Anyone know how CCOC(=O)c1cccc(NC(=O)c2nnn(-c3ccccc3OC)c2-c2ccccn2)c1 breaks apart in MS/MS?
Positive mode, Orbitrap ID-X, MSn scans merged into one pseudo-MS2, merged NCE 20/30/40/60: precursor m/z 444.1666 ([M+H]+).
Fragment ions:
104.049	5	C7H6N+
125.038	5
152.049	5
153.057	9
170.060	6
179.060	58
180.068	45
192.068	7
193.076	13
195.091	6
208.063	9
210.079	11
220.063	5
223.087	33
225.102	16
236.058	100
251.081	88
279.088	54	C15H11N4O2+
293.092	6
444.166	31	C24H22N5O4+
